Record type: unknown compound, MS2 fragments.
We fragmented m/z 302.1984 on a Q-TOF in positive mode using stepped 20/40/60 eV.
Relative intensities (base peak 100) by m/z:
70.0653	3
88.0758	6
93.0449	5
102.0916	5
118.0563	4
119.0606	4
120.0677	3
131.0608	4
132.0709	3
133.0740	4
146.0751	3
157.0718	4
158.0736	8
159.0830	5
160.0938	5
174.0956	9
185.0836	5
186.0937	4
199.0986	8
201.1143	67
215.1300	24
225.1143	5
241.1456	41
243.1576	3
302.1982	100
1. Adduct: [M+H]+
2. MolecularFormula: C16H23N5O
3. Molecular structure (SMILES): Cc1cnn(-c2cccc(N3CCN(CCO)C(C)C3)n2)c1
